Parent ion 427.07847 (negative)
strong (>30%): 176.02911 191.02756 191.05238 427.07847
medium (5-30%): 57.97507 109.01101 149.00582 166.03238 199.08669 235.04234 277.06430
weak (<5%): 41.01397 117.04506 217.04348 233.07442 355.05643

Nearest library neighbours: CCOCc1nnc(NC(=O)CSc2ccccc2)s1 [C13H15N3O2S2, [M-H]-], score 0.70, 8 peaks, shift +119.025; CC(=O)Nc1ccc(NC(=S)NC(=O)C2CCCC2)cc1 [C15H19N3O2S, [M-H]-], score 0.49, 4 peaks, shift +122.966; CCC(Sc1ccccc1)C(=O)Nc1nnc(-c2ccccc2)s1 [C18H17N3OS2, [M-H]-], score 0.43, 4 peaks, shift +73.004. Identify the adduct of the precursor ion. [M-H]-. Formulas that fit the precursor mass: C21H15ClF2N4O2 (+1.4 ppm), C21H20N2O4S2 (-1.6 ppm), C18H21FN2O5S2 (-4.3 ppm); 155 CHNOPSFCl formulas within 5 ppm. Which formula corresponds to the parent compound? C21H20N2O4S2. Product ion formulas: 355.05643 C18H15N2O2S2-; 277.06430 C13H13N2O3S-; 233.07442 C12H13N2OS-; 217.04348 C11H9N2OS-; 166.03238 C8H8NOS-; 149.00582 C8H5OS-; 109.01101 C6H5S-; 57.97507 CNS-. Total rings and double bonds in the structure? 13. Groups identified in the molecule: carboxylic acid, amide, methoxy, thioether, benzene ring, thiazole. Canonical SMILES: COc1ccc(-c2nc(NC(=O)CSc3ccccc3)sc2CCC(=O)O)cc1. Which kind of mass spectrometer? Orbitrap ID-X. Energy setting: stepped or merged NCE 20/30/60.
